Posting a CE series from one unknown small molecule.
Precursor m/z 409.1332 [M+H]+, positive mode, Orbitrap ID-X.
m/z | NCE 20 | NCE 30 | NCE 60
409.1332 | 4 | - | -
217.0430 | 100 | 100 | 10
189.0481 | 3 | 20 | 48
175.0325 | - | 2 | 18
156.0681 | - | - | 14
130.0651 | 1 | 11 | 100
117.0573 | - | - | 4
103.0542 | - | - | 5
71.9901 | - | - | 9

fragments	217.0430 C11H9N2OS+, 189.0481 C10H9N2S+, 175.0325 C9H7N2S+
formula	C21H20N4O3S
smiles	CCOc1ccc(-c2noc(CSc3nccn3-c3ccccc3)n2)cc1OC
